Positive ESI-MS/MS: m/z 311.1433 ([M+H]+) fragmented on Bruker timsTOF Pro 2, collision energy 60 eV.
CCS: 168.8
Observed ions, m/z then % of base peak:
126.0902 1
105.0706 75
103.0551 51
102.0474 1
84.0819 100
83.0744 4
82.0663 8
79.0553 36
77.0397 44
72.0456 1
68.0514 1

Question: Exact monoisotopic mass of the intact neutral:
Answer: 310.1351
Question: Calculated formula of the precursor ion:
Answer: C15H23N2O3S+
Question: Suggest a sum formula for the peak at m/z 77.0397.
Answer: C6H5+
Question: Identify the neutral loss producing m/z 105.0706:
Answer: C7H14N2O3S
Question: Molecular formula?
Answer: C15H22N2O3S
Question: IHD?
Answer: 6
Question: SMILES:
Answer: c1ccccc1CCS(=O)(=O)NC1CCN(C(C)=O)CC1
